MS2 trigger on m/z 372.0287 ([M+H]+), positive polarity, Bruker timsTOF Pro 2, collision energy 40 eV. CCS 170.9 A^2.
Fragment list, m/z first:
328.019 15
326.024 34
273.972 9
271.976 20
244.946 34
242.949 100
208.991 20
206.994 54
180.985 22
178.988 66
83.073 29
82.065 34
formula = C13H13ClF3NO4S
smiles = C1(C(=O)O)CCN(S(=O)(=O)c2cc(C(F)(F)F)ccc2Cl)CC1
name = 1-[2-chloro-5-(trifluoromethyl)benzenesulfonyl]piperidine-4-carboxylic acid
